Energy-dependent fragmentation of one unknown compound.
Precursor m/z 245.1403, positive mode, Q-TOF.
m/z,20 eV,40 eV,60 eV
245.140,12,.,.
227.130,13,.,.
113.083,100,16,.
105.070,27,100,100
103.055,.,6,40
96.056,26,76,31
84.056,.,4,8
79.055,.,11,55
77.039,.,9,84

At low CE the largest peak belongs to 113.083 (C4H9N4+); by high CE, 105.070 (C8H9+) is largest.
1. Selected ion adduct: [M+H]+
2. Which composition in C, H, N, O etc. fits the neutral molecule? C13H16N4O
3. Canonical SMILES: N(Cc1n[nH]c(C)n1)C(=O)Cc1cccc(C)c1
